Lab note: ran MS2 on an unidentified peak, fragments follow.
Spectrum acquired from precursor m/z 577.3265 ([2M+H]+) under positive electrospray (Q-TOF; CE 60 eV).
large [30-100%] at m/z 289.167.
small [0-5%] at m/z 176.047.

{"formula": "C15H20N4O2", "smiles": "Cn1cnc2[nH]c(=O)cc(C(=O)N3CCCCCCC3)c21"}
